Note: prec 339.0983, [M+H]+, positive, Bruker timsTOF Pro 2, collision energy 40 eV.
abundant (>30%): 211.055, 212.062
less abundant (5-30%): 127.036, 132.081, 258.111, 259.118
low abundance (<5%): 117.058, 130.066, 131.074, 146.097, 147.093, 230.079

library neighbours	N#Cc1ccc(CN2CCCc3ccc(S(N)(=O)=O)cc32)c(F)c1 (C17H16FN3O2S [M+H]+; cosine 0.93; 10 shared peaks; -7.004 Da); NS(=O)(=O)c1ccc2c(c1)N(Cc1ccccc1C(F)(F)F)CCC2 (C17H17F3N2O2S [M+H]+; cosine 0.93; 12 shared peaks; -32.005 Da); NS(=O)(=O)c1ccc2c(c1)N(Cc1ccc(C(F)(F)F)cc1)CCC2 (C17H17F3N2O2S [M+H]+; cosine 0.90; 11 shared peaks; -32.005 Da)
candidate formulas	C16H16F2N2O2S (+2.9 ppm), C9H21Cl2FN4O4 (-4.0 ppm), C11H22F3O4PS (-5.4 ppm); 97 CHNOPSFCl formulas within 10 ppm
formula	C16H16F2N2O2S
precursor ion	C16H17F2N2O2S+
smiles	NS(=O)(=O)c1ccc2c(c1)N(Cc1cc(F)cc(F)c1)CCC2
